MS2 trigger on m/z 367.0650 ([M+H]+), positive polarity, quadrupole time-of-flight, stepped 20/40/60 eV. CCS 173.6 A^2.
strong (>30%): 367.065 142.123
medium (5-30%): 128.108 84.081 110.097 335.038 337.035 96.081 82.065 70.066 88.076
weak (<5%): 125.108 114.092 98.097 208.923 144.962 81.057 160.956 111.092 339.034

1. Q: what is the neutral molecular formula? C14H20Cl2N2O3S
2. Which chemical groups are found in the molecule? methoxy, tertiary amine, sulfonamide, benzene ring, pyrrolidine, aryl chloride
3. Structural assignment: C(CN1CCCC1CNS(=O)(=O)c1c(Cl)cccc1Cl)OC
4. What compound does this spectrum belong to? 2,6-dichloro-N-{[1-(2-methoxyethyl)pyrrolidin-2-yl]methyl}benzene-1-sulfonamide
